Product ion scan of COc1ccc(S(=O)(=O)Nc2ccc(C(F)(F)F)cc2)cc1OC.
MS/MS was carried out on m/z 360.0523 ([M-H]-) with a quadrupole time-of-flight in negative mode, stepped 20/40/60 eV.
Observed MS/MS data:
Tall (>30%): 360.054 [C15H13F3NO4S-] / 266.045 [C13H10F2NOS-]
Medium (5-30%): 344.023 [C14H9F3NO4S-] / 238.050 / 330.007 [C13H7F3NO4S-] / 345.030 [C14H10F3NO4S-] / 210.055 / 281.069 / 316.028 [C13H9F3NO3S-] / 280.061
Short (<5%): 95.015 / 170.042
CCS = 177.6
